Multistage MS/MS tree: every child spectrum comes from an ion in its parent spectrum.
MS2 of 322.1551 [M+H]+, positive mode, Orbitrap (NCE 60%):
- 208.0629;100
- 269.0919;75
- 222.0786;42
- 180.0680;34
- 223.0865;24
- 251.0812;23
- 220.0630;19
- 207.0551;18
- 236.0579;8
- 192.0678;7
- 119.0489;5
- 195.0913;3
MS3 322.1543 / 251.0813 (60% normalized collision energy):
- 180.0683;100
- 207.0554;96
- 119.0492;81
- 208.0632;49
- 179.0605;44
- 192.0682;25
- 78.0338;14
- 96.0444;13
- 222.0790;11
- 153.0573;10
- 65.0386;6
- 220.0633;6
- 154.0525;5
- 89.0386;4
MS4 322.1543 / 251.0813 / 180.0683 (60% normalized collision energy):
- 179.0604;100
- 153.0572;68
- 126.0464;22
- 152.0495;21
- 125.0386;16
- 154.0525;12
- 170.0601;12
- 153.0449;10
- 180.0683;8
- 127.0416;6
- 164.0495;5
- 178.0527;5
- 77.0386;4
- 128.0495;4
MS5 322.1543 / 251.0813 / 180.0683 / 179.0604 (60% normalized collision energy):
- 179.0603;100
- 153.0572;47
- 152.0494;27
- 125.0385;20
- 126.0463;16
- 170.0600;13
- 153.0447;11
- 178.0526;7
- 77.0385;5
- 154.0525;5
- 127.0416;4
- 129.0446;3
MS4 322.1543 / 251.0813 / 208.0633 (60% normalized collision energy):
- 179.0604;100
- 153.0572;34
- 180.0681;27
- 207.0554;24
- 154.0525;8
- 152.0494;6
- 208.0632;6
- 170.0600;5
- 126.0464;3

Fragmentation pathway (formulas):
C19H20N3O2+, minus C4H9N gives C15H11N2O2+, minus C3H3O2 gives C12H8N2+, minus H gives C12H7N2+
C19H20N3O2+, minus C4H9N gives C15H11N2O2+, minus C2H3O gives C13H8N2O+
Formula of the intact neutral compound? C19H19N3O2
Compound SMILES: COc1ccc(-c2c(C(=O)N3CCCC3)nc3ccccn23)cc1
Compound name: 1-[3-(4-METHOXYPHENYL)IMIDAZO[1,2-A]PYRIDINE-2-CARBONYL]PYRROLIDINE
